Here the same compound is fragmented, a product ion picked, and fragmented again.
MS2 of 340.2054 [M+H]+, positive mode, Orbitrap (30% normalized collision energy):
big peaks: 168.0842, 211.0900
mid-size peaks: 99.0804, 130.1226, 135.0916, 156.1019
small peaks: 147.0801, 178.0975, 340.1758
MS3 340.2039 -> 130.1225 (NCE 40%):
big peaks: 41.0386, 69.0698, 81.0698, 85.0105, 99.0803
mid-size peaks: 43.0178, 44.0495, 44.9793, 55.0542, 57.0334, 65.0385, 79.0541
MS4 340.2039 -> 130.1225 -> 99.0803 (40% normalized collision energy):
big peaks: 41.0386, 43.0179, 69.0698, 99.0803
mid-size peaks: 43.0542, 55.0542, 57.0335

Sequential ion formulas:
C17H30N3O2S+ -(C10H14N2OS)-> C7H16NO+ -(CH5N)-> C6H11O+
Q: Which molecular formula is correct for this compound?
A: C17H29N3O2S
Q: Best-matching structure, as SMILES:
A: CC(NC(=O)N(C)CC1CCOCC1)c1nc(C(C)(C)C)cs1
